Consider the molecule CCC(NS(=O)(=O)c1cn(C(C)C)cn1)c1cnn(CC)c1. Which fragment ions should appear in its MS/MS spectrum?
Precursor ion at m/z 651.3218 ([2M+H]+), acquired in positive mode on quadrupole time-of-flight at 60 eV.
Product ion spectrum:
mz|rel_int
137.108|1000
190.064|215
109.077|192
173.039|73
148.017|43
81.046|41
138.116|40
82.065|25
